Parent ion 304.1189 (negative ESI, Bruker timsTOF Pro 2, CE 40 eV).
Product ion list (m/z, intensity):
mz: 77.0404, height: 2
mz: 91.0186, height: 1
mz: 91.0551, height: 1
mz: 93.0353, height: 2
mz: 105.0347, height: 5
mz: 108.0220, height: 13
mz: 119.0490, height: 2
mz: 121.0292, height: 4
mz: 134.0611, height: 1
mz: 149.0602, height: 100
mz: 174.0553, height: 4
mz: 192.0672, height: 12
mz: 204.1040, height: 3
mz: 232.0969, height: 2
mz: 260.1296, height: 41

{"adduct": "[M-H]-", "formula": "C16H19NO5", "smiles": "O=C(O)CC1CCCN1C(=O)c1ccc2c(c1)OCCCO2"}
